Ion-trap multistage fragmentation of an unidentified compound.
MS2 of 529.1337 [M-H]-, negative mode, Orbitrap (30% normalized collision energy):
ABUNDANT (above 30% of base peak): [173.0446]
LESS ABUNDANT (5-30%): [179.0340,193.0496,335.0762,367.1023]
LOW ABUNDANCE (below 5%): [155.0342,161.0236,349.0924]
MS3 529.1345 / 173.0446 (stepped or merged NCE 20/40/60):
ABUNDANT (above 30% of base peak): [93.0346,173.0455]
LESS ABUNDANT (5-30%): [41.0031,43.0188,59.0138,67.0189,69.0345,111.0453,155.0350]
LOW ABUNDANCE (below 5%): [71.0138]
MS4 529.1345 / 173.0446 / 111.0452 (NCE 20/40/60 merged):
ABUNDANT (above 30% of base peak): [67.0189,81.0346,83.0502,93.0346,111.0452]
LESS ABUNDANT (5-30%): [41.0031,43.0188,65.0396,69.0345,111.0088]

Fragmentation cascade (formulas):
C26H25O12-, minus C19H16O7 gives C7H9O5-, minus CH2O3 gives C6H7O2-
Q: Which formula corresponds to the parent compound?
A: C26H26O12
Q: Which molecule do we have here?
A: 4-Caffeoyl-5-feruloylquinic acid
Q: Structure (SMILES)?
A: COc1cc(C=CC(=O)OC2CC(O)(C(=O)O)CC(O)C2OC(=O)C=Cc2ccc(O)c(O)c2)ccc1O
